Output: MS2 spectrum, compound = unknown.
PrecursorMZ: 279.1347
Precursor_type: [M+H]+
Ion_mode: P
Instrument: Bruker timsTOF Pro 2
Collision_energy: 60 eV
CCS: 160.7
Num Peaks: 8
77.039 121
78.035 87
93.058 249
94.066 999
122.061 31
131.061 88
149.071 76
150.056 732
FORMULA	C14H18N2O4
SMILES	c1(C)cc(C)[nH]c(=O)c1C(=O)NC1CCC(C(=O)O)C1
